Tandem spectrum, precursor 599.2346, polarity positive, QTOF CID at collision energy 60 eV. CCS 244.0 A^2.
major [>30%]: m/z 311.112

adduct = [2M+Na]+
formula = C14H16N4O3
fragments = 311.112 C14H16N4NaO3+
